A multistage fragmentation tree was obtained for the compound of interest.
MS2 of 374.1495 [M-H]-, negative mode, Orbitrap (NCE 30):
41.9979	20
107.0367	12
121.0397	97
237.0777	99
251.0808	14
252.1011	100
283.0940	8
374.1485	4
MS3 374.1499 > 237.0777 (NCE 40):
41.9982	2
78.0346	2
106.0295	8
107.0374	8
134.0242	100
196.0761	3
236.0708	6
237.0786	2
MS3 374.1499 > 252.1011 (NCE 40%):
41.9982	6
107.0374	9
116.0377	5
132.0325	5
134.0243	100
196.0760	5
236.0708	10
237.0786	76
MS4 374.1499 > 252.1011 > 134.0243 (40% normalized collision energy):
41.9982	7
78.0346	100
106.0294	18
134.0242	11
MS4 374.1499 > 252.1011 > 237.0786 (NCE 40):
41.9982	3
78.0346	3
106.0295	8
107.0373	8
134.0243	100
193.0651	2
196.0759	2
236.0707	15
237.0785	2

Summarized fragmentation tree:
C22H20N3O3- -(C7H9N2O)-> C15H11NO2-
C22H20N3O3- -(C6H6N2O)-> C16H14NO2- -(C9H10)-> C7H4NO2-
C22H20N3O3- -(C6H6N2O)-> C16H14NO2- -(CH3)-> C15H11NO2-
1. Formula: C22H21N3O3
2. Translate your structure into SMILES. COc1ccc(NC(=O)C(Cc2ccccc2)NC(=O)c2cccnc2)cc1
